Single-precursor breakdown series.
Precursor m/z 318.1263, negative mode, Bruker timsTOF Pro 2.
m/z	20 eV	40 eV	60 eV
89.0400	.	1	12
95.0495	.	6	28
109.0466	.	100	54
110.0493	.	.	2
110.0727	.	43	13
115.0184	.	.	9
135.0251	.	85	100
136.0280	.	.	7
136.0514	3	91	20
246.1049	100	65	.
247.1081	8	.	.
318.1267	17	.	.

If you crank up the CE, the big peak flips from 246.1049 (C13H13FN3O-) to 135.0251 (C8H4FO-).
Precursor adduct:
[M-H]-
What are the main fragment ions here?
246.1049 C13H13FN3O-; 136.0514 C6H6N3O-; 135.0251 C8H4FO-; 110.0727 C5H8N3-; 109.0466 C7H6F-; 89.0400 C7H5-
Top-ranked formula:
C16H18FN3O3
Translate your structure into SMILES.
Cc1nn(CCC(=O)O)c(C)c1NC(=O)Cc1cccc(F)c1
